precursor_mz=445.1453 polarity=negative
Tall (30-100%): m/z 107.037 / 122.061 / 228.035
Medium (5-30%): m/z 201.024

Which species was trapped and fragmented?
[M-H]-
Uncharged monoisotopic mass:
446.1525
Write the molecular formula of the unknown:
C23H22N6O2S
Give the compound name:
N-(3-METHOXYPHENYL)-1-[5-(PYRIMIDIN-5-YL)-[1,3]THIAZOLO[5,4-B]PYRIDIN-2-YL]PIPERIDINE-4-CARBOXAMIDE
Annotated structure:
c1cc(-c2cncnc2)nc2sc(N3CCC(C(=O)Nc4cccc(OC)c4)CC3)nc12
MS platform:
Orbitrap ID-X
CE:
60% (normalized)
